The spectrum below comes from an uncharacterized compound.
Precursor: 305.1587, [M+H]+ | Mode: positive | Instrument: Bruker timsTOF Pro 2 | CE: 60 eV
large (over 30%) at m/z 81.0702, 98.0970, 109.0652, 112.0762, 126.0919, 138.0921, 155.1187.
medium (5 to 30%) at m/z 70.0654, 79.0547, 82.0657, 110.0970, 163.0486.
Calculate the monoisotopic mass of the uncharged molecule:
304.1511
Precursor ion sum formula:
C13H20F3N4O+
Product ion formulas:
155.1187 C8H15N2O+, 138.0921 C8H12NO+, 126.0919 C7H12NO+, 112.0762 C6H10NO+, 109.0652 C7H9O+, 98.0970 C6H12N+, 81.0702 C6H9+, 79.0547 C6H7+
Peak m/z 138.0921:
C8H12NO+
Which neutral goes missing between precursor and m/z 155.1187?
C5H5F3N2
Formula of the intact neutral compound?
C13H19F3N4O
How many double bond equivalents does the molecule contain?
5
Detected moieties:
amide; tertiary amine; piperidine; imidazole; trifluoromethyl
Structure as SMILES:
CC1CCC(C(N)=O)CN1Cc1nccn1CC(F)(F)F
